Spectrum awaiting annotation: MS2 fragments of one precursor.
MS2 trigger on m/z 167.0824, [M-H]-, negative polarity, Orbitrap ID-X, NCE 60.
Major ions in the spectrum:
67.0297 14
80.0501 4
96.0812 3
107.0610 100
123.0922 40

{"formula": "C8H12N2O2", "smiles": "CC(C)(C)c1[nH]cnc1C(=O)O"}
